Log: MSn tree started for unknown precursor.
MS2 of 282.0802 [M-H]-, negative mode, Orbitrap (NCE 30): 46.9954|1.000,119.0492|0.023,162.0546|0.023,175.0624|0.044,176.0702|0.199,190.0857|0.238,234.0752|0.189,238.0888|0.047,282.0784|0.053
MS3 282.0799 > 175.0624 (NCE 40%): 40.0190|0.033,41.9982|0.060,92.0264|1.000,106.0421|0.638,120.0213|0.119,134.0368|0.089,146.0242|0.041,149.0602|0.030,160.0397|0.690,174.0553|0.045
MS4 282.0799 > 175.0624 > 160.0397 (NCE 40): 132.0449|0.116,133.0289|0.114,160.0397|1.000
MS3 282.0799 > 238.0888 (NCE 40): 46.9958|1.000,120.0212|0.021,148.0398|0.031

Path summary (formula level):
C13H16NO4S- -(CO2)-> C12H16NO2S-
{"formula": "C13H17NO4S", "smiles": "c1cc(C(=O)NC(CCSC)C(=O)O)ccc1OC"}
